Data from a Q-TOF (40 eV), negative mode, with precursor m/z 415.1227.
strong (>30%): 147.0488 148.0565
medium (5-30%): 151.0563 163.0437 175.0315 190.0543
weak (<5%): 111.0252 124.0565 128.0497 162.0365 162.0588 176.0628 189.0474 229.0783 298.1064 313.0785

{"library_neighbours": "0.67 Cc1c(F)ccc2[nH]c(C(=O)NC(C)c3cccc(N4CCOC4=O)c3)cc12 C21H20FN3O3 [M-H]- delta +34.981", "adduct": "[M+HCOO]-", "formula": "C19H16F2N4O2", "precursor_ion": "C20H17F2N4O4-", "smiles": "Cc1cc(F)ccc1-n1cc(C(=O)NC2CCOc3ccc(F)cc32)nn1"}
